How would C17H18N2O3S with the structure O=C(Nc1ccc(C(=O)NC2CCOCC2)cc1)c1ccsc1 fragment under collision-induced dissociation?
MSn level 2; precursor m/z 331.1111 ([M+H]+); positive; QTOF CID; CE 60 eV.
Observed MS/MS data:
<peaks>
121.029 <5.4>
120.045 <2.3> = C7H6NO+
110.990 <100.0> = C5H3OS+
93.034 <2.6> = C6H5O+
82.995 <10.4> = C4H3S+
</peaks>
Ion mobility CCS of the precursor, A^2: 185.9
